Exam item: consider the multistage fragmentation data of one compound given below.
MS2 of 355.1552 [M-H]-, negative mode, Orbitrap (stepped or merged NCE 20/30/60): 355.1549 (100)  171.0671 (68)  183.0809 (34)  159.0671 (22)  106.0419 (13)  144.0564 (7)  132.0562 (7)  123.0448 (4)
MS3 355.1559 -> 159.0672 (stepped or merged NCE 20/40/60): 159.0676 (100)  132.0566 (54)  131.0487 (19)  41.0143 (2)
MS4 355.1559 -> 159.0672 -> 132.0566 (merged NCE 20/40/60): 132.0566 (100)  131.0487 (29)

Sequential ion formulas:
C22H19N4O- -(C14H12O)-> C8H7N4- -(CHN)-> C7H6N3-
Formula: C22H20N4O
Class: Benzenoids > Benzene and substituted derivatives > Diphenylethers
Smiles: Nc1ccc2ncnc(NCCc3ccc(Oc4ccccc4)cc3)c2c1
